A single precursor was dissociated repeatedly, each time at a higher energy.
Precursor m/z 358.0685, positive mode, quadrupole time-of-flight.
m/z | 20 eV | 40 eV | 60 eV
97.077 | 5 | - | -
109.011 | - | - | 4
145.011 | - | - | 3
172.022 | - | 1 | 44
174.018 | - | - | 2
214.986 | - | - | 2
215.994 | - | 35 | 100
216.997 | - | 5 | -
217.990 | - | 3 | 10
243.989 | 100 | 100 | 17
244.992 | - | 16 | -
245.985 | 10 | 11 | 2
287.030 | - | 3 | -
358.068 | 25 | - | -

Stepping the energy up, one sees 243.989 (C12H6NOS2+) lose its lead to 215.994 (C11H6NS2+).
Ionization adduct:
[M+H]+
Top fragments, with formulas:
243.989 C12H6NOS2+; 215.994 C11H6NS2+
Which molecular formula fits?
C17H15N3O2S2
Top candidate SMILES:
O=C1CCN(C(=O)c2ccc(-c3nc4ccccc4s3)s2)CCN1
